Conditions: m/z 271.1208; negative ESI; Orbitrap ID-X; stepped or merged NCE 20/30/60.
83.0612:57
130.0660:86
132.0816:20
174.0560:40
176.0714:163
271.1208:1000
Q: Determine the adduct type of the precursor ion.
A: [M-H]-
Q: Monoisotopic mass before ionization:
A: 272.1273
Q: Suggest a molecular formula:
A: C14H16N4O2
Q: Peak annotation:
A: 176.0714 C10H10NO2-; 174.0560 C10H8NO2-; 130.0660 C9H8N-
Q: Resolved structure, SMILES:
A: Cn1cc(CN2Cc3ccccc3CC2C(=O)O)nn1
